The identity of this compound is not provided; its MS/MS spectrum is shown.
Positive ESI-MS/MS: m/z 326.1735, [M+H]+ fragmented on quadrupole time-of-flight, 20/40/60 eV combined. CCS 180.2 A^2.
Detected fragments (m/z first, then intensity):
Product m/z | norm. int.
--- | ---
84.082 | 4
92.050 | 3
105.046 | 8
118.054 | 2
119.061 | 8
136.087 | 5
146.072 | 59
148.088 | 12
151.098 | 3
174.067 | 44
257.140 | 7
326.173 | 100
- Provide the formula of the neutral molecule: C16H19N7O
- Detected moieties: amide, pyridine, piperidine, pyrazole
- Which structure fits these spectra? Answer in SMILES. Cc1cc(C(=O)N2CCCCC2c2nc[nH]n2)c2cnn(C)c2n1
